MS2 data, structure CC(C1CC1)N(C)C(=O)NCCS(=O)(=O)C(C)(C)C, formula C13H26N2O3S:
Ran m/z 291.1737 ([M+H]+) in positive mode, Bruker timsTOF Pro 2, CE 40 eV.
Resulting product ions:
69.070 39
84.080 11
92.016 43
98.096 19
100.112 15
101.071 32
110.027 100
126.030 10
Ion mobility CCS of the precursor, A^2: 167.7
